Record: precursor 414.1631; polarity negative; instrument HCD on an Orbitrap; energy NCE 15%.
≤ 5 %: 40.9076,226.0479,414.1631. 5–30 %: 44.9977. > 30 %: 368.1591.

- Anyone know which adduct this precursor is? [M+HCOO]-
- Neutral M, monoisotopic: 369.1664
- Candidate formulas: C15H29ClFN3O2S (-1.1 ppm), C15H26ClF6N (-2.4 ppm), C18H22F3N3O2 (-4.1 ppm), C13H28N3O7P (-4.3 ppm); 33 CHNOPSFCl formulas within 5 ppm
- Empirical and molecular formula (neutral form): C18H22F3N3O2
- Functional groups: amide; lactam; secondary amine; benzene ring; pyrrolidine; trifluoromethyl
- Putative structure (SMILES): O=C(CCC1CCNC1)NC1CC(=O)N(c2cccc(C(F)(F)F)c2)C1
